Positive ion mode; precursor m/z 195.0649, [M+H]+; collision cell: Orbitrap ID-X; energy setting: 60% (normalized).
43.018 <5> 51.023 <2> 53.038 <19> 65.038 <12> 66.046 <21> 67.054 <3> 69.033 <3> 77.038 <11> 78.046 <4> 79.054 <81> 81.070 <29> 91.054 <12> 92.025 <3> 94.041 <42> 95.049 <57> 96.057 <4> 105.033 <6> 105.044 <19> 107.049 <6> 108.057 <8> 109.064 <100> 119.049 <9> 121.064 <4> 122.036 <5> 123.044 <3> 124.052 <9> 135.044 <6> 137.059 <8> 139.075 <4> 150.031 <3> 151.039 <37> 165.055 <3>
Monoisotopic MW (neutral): 194.0579. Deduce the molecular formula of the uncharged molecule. C10H10O4. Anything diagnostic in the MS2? 135.044 = methylenedioxybenzyl or methoxybenzoyl; 91.054 = benzyl/tropylium; 77.038 = phenyl. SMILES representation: COc1cc2c(c(OC)c1)C(=O)OC2. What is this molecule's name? 5,7-Dimethoxyphthalide. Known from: Helichrysum italicum.
